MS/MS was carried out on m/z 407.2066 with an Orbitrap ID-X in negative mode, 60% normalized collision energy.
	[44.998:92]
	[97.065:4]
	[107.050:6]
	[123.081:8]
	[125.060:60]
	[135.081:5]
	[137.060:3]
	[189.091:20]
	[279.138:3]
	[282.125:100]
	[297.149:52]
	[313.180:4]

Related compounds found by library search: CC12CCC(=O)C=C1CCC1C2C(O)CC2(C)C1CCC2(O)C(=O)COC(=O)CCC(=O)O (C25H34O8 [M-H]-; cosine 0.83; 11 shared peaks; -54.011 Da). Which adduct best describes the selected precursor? [M+HCOO]-. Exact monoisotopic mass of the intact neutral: 362.2093. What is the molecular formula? C21H30O5. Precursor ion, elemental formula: C22H31O7-. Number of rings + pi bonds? 7. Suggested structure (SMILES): CC12CCC(=O)C=C1CCC1C2C(O)CC2(C)C1CCC2(O)C(=O)CO. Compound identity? hydrocortisone. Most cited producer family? Hominidae.
